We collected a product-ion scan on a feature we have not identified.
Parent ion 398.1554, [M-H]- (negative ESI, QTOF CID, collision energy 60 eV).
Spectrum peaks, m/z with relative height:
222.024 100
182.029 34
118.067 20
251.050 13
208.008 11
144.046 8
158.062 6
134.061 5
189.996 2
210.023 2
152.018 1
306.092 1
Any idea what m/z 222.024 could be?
C10H8NO3S-
Loss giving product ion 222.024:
C11H16N2
Provide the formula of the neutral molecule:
C21H25N3O3S
What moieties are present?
amide; sulfone; tertiary amine; benzene ring; piperazine
Structure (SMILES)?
O=C(CN1CCN(Cc2ccccc2)CC1)Nc1ccc2c(c1)S(=O)(=O)CC2
